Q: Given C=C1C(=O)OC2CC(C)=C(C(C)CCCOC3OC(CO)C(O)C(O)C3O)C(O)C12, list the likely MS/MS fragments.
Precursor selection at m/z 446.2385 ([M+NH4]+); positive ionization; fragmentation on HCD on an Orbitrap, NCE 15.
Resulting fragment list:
strong (>30%): 267.1591 [C15H23O4+]
medium (5-30%): 185.1327 [C14H17+] 213.1278 [C15H17O+] 231.1383 [C15H19O2+] 249.1487 [C15H21O3+]
weak (<5%): 175.0758 [C11H11O2+] 203.1433 [C14H19O+]
